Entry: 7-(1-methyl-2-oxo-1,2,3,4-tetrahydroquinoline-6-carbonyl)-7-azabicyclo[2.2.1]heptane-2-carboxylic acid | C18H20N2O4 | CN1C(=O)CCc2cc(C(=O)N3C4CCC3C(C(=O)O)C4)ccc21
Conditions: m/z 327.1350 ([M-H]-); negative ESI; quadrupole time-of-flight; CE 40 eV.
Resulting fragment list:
# m/z	intensidade	atribuição
160.077	100	C10H10NO-
202.087	27	C12H12NO2-
202.093	7
229.098	59	C13H13N2O2-
229.103	18
327.134	35	C18H19N2O4-
